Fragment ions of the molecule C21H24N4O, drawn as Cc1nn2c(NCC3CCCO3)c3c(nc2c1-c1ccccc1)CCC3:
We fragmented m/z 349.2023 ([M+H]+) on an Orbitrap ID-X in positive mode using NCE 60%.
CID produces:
43.0176 36 C2H3O+
55.0539 4 C4H7+
57.0332 2 C3H5O+
57.0695 17 C4H9+
67.0538 32 C5H7+
85.0643 34 C5H9O+
109.0755 8
132.0801 3
136.0864 2
157.0754 9 C10H9N2+
223.1103 3 C14H13N3+
224.1179 21 C14H14N3+
238.1337 5 C15H16N3+
248.1178 26 C16H14N3+
250.1215 13
263.1294 2 C16H15N4+
265.1445 100 C16H17N4+
277.1447 5 C17H17N4+
349.2019 9 C21H25N4O+
